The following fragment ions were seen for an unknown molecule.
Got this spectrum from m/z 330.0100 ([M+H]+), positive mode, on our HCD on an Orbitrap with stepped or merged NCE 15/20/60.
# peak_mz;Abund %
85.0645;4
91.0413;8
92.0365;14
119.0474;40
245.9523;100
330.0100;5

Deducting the [M+H]+ adduct from the precursor gives 330.0100 - 1.0073 = 329.0027 Da.
Elemental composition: C11H12IN3O, +0.6 ppm, RDBE 7.
What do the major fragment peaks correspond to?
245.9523 C6H5IN3+, loss of C5H8O
119.0474 C6H5N3+, loss of C5H8IO
85.0645 C5H9O+, loss of C6H4IN3
Fragment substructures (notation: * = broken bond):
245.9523 *n1nc(I)c2ncccc21
119.0474 *c1nn(*)c2cccnc12
85.0645 *C1CCCCO1
The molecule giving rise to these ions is Ic1nn(C2CCCCO2)c2cccnc12 (C11H12IN3O).
Closely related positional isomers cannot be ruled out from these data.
